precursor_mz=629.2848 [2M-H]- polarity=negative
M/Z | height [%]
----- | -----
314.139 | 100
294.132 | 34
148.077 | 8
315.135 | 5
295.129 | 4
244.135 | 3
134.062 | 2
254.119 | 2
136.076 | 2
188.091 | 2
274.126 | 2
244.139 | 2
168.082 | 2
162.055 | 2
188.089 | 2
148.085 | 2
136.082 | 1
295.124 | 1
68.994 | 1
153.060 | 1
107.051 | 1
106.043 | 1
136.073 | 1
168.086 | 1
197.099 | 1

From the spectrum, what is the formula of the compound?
C16H20F3NO2
What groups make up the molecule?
amide, phenol, benzene ring, trifluoromethyl
Enter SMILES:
C1(C(=O)N(C)Cc2cccc(O)c2)CCCCC1C(F)(F)F
MS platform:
Bruker timsTOF Pro 2
Which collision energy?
60 eV
Collision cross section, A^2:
235.8
